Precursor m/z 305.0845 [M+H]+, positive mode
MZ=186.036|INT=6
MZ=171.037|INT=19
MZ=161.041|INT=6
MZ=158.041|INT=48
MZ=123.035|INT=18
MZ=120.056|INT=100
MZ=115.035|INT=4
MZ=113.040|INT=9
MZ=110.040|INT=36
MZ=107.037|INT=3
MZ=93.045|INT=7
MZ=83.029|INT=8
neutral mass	304.0772
formula	C14H10F2N4O2
fragments	186.036 C8H6F2NO2+, 158.041 C7H6F2NO+, 120.056 C6H6N3+, 115.035 C6H5F2+, 110.040 C6H5FN+
smiles	O=C(Nc1cccc(OC(F)F)c1)c1ccc2nccn2n1
instrument	Orbitrap ID-X
collision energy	NCE 60
